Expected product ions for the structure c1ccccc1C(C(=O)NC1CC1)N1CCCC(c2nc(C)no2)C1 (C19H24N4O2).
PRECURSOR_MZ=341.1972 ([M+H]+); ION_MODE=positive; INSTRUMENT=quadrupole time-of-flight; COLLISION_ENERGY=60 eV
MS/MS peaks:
<mz>67.0549 77.0391 79.0550 83.0245 91.0546 94.0659 103.0546 104.0498 117.0576 118.0659 127.0548 128.0626 129.0700 145.0771 146.0973 172.1129</mz>
<y>8 16 11 18 100 10 63 11 9 18 25 67 52 20 33 16</y>
<ann>"C5H7+" "C6H5+" "C6H7+" "C3H3N2O+" "C7H7+" "" "C8H7+" "C7H6N+" "C8H7N+" "C8H8N+" "C10H7+" "C10H8+" "C10H9+" "C9H9N2+" "C10H12N+" "C12H14N+"</ann>
CCS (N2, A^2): 181.9
